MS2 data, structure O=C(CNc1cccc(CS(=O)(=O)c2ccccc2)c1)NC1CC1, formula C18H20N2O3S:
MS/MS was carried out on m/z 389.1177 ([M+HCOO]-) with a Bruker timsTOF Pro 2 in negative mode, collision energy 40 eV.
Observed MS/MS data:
tall: m/z 141.0021
medium: m/z 258.0594	343.1126
short: m/z 202.1100
